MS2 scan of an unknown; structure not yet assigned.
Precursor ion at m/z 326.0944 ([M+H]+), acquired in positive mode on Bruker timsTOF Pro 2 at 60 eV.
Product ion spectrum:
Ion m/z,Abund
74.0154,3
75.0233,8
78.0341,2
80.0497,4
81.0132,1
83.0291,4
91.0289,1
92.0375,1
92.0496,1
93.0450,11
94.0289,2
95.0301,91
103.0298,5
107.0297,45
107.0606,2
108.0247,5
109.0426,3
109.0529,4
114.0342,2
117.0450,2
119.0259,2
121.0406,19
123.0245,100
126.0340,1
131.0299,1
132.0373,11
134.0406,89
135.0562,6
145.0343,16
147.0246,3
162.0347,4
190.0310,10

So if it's [M+H]+, the molecule itself is 326.0944 - 1.0073 = 325.0871 Da.
Formula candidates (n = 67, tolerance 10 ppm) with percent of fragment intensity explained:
C10H12FN9OS +0.5 ppm, 100%
C8H14F2N7O3P +2.3 ppm, 100%
C17H12FN3O3 +2.6 ppm, 100%
C11H13FN7O2P +5.8 ppm, 100%
Although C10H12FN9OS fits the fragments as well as C17H12FN3O3 does, the formula is C17H12FN3O3 (+2.6 ppm, RDBE 13).
Fragment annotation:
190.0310 C10H5FNO2+, loss of C7H8N2O
162.0347 C9H5FNO+, loss of C8H8N2O2
147.0246 C9H4FO+, loss of C8H9N3O2
145.0343 C9H4FN+, loss of C8H9N2O3
134.0406 C8H5FN+, loss of C9H8N2O3
95.0301 C6H4F+, loss of C11H9N3O3
93.0450 C5H5N2+, loss of C12H8FNO3
80.0497 C5H6N+, loss of C12H7FN2O3
75.0233 C6H3+, loss of C11H10FN3O3
Cleavage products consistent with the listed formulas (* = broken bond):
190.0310 *C(=O)c1cc(-c2ccc(F)cc2)on1
162.0347 *c1cc(-c2ccc(F)cc2)on1
95.0301 *c1ccc(F)cc1
80.0497 *c1cccnc1*
Formula C17H12FN3O3 - structure O=C(c1cc(-c2ccc(F)cc2)on1)N1CCOc2ncccc21.
